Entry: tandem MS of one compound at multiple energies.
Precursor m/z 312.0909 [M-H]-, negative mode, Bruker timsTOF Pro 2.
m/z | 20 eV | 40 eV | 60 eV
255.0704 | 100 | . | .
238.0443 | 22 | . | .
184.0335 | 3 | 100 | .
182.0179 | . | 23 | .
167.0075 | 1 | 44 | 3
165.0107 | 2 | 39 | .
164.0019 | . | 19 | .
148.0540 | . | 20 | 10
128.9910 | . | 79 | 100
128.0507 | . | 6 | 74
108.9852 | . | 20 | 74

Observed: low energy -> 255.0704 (C12H13ClFN2O-) base peak; high energy -> 128.9910 (C6H3ClF-) base peak.
fragments: 255.0704 C12H13ClFN2O-; 238.0443 C12H10ClFNO-; 128.9910 C6H3ClF-; 128.0507 C9H6N-; 108.9852 C6H2Cl-
formula: C14H17ClFN3O2
smiles: CNC(=O)NCCC(=O)NC1CC1c1ccc(Cl)c(F)c1
